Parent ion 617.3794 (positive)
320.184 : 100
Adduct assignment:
[2M+Na]+
Anyone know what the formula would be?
C16H27NO4
Instrument:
Bruker timsTOF Pro 2
Energy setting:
40 eV
Collision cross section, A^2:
233.9
